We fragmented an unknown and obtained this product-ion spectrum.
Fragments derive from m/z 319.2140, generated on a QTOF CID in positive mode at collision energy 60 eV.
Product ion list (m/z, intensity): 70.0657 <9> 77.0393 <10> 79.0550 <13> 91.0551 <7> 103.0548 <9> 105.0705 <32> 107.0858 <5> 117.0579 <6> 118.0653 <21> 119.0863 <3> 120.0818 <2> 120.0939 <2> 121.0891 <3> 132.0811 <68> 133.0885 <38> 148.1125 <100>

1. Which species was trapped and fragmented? [M+H]+
2. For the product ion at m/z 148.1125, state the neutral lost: C7H13N3O2
3. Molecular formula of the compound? C17H26N4O2
4. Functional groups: amide, aniline nitrogen, urea, benzene ring, pyrrolidine
5. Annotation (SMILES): CNC(=O)C1CCCN1C(=O)NCc1ccc(C)cc1N(C)C
